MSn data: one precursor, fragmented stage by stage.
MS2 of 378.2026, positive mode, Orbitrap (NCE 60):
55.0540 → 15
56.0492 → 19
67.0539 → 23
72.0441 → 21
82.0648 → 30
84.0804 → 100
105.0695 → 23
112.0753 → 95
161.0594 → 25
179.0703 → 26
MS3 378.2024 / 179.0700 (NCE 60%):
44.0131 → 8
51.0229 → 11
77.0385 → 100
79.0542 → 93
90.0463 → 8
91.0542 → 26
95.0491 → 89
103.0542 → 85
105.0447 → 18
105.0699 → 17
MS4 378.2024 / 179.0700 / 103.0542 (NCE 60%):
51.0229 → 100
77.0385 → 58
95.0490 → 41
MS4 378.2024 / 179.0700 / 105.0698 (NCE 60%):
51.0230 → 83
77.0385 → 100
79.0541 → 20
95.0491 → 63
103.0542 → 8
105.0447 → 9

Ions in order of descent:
C19H28N3O5+, minus C9H17N3O2 gives C10H11O3+, minus C2H4O3 gives C8H7+
C19H28N3O5+, minus C9H17N3O2 gives C10H11O3+, minus C2H2O3 gives C8H9+
Question: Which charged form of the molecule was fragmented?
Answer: [M+H]+
Question: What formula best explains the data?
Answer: C19H27N3O5
Question: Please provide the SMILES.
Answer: COc1cc(C(=O)O)ccc1CCNC(=O)C1CCN(C(=O)N(C)C)CC1
